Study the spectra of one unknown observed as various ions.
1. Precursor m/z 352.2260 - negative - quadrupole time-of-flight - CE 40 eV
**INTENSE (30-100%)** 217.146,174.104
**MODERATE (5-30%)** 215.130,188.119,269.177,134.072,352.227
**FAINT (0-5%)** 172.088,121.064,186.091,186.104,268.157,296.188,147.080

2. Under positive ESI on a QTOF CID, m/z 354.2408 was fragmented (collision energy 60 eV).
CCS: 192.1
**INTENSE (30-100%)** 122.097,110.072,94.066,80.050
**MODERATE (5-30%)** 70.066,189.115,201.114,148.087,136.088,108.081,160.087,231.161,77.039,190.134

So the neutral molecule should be 353.2333 from 352.2260 as [M-H]-; 353.2335 from 354.2408 as [M+H]+.
1. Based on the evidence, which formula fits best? C19H27N7
2. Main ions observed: from the [M-H]- precursor, 217.146 C12H17N4-; 215.130 C12H15N4-; 188.119 C11H14N3-; 174.104 C10H12N3-; 134.072 C7H8N3-
3. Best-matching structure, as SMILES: c1c(CN2CC(c3nc(C4CC4)n[nH]3)C(C3CC3)C2)nnn1C1CCC1
